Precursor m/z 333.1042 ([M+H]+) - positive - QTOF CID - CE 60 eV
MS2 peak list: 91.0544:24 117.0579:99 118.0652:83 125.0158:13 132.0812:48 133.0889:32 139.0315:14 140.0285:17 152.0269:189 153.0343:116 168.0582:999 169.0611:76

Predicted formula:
C14H21ClN2O3S
Identify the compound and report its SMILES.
COCCS(=O)(=O)N1CCN(c2c(C)cccc2Cl)CC1
Name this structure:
1-(2-chloro-6-methylphenyl)-4-(2-methoxyethanesulfonyl)piperazine
